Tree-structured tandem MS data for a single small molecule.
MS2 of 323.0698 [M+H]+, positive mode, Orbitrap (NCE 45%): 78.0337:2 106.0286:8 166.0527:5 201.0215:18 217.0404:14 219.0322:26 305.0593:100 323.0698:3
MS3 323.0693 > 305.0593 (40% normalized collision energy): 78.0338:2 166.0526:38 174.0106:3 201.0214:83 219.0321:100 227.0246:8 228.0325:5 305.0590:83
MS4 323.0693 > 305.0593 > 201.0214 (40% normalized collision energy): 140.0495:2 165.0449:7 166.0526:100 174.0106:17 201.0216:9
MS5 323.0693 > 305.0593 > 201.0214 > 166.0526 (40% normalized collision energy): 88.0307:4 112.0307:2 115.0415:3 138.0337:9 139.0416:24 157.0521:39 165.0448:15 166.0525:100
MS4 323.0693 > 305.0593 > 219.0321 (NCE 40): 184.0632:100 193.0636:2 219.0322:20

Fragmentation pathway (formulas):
C17H12ClN4O+ -(H2O)-> C17H10ClN4+ -(C6H4N2)-> C11H6ClN2+ -(Cl)-> C11H6N2+
What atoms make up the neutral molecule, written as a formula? C17H11ClN4O. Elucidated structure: O=C(Nc1cc(Cl)cc2c1[nH]c1cnccc12)c1cccnc1.
